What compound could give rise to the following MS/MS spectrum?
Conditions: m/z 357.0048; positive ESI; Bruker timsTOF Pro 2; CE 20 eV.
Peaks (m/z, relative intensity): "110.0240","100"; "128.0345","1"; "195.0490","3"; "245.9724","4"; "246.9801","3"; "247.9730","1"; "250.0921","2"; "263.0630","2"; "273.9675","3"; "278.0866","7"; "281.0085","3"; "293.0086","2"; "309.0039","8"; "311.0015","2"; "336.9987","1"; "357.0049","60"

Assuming [M+H]+, subtracting the adduct gives 357.0048 - 1.0073 = 355.9975 Da for the neutral.
The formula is C14H11BrF2N2O2 (+0.9 ppm, RDBE 9).
Interpretation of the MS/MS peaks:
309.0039 C13H11BrFN2O+, loss of CHFO
278.0866 C14H12F2N2O2+, loss of a bromine radical (Br)
245.9724 C9H7BrF2N+, loss of C5H5NO2
110.0240 C5H4NO2+, loss of C9H8BrF2N
The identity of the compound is Cc1cc(C(=O)N2CCCc3c(Br)c(F)cc(F)c32)no1, formula C14H11BrF2N2O2.
